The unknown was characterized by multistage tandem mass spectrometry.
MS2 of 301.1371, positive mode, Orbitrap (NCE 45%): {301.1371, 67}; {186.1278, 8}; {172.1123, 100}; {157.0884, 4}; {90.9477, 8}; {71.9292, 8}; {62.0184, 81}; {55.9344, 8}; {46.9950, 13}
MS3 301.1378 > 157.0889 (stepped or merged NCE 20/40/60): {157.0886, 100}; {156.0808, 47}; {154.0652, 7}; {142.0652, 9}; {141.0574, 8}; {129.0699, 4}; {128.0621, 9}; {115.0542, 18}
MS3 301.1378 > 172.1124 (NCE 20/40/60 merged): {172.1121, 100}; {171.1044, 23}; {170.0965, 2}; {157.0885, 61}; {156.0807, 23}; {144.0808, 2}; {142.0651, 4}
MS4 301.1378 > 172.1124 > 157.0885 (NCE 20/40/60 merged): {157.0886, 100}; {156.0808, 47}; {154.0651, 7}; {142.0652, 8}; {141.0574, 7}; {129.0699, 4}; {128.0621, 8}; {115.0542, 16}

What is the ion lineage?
C17H21N2OS+ -(C6H10NOS)-> C11H11N+
C17H21N2OS+ -(C5H7NOS)-> C12H14N+ -(CH3)-> C11H11N+
1. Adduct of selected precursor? [M+H]+
2. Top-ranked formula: C17H20N2OS
3. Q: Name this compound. 6-ETHYL-2-METHYL-4-(THIOMORPHOLINE-4-CARBONYL)QUINOLINE
4. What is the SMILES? CCc1ccc2nc(C)cc(C(=O)N3CCSCC3)c2c1
